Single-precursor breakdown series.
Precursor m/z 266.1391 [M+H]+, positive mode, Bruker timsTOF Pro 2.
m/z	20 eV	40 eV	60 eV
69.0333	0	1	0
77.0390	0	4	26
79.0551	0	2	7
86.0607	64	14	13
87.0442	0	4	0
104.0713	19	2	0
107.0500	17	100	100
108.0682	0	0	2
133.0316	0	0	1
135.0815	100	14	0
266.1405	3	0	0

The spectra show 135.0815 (C9H11O+) as the strongest signal at low energy, with 107.0500 (C7H7O+) taking its place at high energy.
Question: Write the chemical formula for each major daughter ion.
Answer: 135.0815 C9H11O+, 107.0500 C7H7O+, 104.0713 C4H10NO2+, 86.0607 C4H8NO+, 77.0390 C6H5+
Question: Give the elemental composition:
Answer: C14H19NO4
Question: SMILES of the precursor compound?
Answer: CCOc1ccc(CC(=O)NCCCC(=O)O)cc1
